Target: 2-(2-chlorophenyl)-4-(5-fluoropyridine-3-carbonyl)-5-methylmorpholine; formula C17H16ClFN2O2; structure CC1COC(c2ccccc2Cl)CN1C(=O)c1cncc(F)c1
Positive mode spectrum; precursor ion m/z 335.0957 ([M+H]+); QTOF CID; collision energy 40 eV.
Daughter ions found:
peaks:
  126.0352: 100  # C6H5FNO+
  182.0735: 16  # C10H13ClN+
  139.0312: 16  # C8H8Cl+
  210.0684: 16  # C11H13ClNO+
  98.0402: 12  # C5H5FN+
  124.0197: 9  # C6H3FNO+
  125.0158: 8  # C7H6Cl+
  96.0248: 5  # C5H3FN+
Ion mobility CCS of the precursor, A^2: 169.7
